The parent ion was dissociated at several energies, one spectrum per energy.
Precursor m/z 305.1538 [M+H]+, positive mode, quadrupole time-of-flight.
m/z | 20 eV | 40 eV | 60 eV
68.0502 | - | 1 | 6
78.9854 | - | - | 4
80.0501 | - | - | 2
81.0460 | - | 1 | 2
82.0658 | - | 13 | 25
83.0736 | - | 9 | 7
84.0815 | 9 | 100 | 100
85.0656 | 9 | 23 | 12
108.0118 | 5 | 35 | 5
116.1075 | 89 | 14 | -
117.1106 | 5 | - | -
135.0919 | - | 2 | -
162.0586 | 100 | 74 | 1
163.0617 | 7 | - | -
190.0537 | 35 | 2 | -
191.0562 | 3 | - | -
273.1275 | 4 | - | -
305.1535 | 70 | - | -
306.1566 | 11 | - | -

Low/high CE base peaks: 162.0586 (C6H12NO2S+) / 84.0815 (C5H10N+).
State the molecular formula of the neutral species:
C13H24N2O4S
Propose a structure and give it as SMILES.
COC1CC(N(C)C(=O)C2CCN(S(C)(=O)=O)CC2)C1
Assigned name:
1-methanesulfonyl-N-methyl-N-[(1s,3s)-3-methoxycyclobutyl]piperidine-4-carboxamide
